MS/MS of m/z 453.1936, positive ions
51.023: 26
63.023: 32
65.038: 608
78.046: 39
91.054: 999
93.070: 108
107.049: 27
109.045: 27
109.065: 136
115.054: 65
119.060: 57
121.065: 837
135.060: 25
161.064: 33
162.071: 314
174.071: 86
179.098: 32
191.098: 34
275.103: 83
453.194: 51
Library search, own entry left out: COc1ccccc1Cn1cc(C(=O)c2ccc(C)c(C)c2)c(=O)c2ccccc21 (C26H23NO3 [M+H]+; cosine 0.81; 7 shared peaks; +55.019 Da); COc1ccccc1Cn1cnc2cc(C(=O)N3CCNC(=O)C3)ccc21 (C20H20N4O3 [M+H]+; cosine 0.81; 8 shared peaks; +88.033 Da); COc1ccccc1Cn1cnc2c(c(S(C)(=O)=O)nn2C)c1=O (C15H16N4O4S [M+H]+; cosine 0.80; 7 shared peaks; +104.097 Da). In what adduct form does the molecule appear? [M+H]+. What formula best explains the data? C24H25FN4O4. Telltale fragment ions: 91.054 = benzyl/tropylium. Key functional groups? amide; imide; methoxy; urea; benzene ring; indole; aryl fluoride. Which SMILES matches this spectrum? COc1ccccc1CN1C(=O)NC(CCC(=O)NCCc2c[nH]c3ccc(F)cc23)C1=O. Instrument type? Orbitrap ID-X, MSn scans merged into one pseudo-MS2. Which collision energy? NCE 20/30/40/60 merged.
